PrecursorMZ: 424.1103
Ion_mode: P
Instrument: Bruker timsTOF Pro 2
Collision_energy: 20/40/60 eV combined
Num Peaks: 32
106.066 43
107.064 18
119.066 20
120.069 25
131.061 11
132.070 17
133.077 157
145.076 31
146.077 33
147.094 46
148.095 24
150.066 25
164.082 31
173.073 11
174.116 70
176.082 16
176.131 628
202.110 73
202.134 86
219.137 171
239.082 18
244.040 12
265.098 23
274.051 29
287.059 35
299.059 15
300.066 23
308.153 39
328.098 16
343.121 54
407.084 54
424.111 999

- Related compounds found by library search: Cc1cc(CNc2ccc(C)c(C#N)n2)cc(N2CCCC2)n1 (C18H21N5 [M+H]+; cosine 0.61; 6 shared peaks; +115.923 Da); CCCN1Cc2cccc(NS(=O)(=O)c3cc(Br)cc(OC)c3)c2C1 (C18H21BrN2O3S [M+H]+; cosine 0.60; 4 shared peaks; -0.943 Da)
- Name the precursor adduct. [M+H]+
- Computed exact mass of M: 423.1020
- Provide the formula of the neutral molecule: C19H22ClN3O4S
- Precursor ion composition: C19H23ClN3O4S+
- Detected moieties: amide, methoxy, aniline nitrogen, sulfonamide, benzene ring, piperidine, aryl chloride
- SMILES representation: COc1ccc(S(=O)(=O)Nc2ccc(N3CCCCC3)cc2C(N)=O)cc1Cl
